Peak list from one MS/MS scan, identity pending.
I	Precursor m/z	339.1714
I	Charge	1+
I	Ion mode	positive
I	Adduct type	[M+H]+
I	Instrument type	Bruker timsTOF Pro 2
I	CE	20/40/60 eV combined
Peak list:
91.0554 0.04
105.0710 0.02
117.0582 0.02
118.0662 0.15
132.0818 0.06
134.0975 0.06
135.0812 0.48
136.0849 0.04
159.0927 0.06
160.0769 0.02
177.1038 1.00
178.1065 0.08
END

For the [M+H]+ case the neutral comes to 339.1714 - 1.0073 = 338.1641 Da.
10 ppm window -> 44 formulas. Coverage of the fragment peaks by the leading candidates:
C17H23FN2O4 -0.2 ppm, 96%
C13H22N8OS +1.2 ppm, 94%
C20H22N2O3 +3.2 ppm, 96%
C17H26N2O3S -6.8 ppm, 96%
C13H19FN8O2 +7.8 ppm, 98%
Coverage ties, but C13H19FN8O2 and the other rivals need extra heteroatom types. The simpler C20H22N2O3 is right (+3.2 ppm; RDBE 11).
Assign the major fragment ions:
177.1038 C10H13N2O+, loss of C10H10O2
159.0927 C10H11N2+, loss of C10H12O3
135.0812 C9H11O+, loss of C11H12N2O2
134.0975 C9H12N+, loss of C11H11NO3
132.0818 C9H10N+, loss of C11H13NO3
118.0662 C8H8N+, loss of C12H15NO3
91.0554 C7H7+, loss of C13H16N2O3; benzyl/tropylium
Here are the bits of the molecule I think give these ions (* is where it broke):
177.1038 *N1CC(C)NC(=O)c2ccccc21
135.0812 *Cc1ccc(OC)cc1C
91.0554 *c1ccc(*)c(C)c1
The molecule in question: 1-[2-(4-methoxy-2-methylphenyl)acetyl]-3-methyl-2,3,4,5-tetrahydro-1H-1,4-benzodiazepin-5-one (C20H22N2O3), SMILES c1cc(OC)cc(C)c1CC(=O)N1CC(C)NC(=O)c2ccccc21.
